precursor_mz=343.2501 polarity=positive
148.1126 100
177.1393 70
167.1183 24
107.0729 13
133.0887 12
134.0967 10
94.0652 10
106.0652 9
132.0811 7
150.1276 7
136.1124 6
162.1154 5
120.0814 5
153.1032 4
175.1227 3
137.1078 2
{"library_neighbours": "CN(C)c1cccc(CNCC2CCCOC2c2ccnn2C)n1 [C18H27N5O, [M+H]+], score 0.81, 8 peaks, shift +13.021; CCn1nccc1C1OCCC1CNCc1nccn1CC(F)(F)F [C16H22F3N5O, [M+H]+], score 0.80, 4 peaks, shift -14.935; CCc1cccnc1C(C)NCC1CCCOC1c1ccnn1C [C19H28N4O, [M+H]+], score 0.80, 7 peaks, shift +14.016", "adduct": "[M+H]+", "neutral_mass": "342.2420", "formula": "C20H30N4O", "fragments": "177.1393 C11H17N2+, 167.1183 C9H15N2O+, 148.1126 C10H14N+, 134.0967 C9H12N+, 133.0887 C9H11N+, 107.0729 C7H9N+, 106.0652 C7H8N+, 94.0652 C6H8N+", "name": "[(4-tert-butylpyridin-3-yl)methyl]({[(2S,3R)-2-(1-ethyl-1H-pyrazol-4-yl)oxolan-3-yl]methyl})amine", "smiles": "CCn1cc(C2OCCC2CNCc2cnccc2C(C)(C)C)cn1", "instrument": "Bruker timsTOF Pro 2", "collision_energy": "40 eV", "ccs": "184.7"}
